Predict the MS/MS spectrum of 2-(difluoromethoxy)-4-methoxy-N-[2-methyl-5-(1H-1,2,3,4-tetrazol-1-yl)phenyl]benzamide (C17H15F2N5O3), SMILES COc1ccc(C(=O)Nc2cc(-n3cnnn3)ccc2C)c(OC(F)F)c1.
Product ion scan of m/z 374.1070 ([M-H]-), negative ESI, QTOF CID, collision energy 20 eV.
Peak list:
mzs = np.array([146.073, 172.051, 263.071, 278.094, 296.105, 324.111, 346.101, 374.108])
intensities = np.array([0.128, 0.022, 0.051, 0.073, 0.330, 1.000, 0.035, 0.258])
